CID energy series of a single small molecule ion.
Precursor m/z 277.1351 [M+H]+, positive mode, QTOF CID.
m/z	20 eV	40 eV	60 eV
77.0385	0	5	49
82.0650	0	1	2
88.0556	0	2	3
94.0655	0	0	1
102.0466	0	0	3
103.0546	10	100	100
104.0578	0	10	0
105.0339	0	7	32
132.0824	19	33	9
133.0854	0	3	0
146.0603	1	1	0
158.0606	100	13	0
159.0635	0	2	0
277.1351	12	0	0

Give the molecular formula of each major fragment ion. 158.0606 C10H8NO+, 132.0824 C6H11FNO+, 77.0385 C6H5+. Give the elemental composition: C15H17FN2O2. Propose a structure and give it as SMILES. OCC1CC(F)CN1Cc1ncc(-c2ccccc2)o1.
